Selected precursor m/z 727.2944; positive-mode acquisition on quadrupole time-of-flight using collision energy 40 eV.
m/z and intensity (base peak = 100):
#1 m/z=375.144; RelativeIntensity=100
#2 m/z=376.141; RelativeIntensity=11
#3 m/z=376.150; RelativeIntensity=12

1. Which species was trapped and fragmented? [2M+Na]+
2. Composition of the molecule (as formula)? C19H20N4O3
3. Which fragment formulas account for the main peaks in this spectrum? 375.144 C19H20N4NaO3+
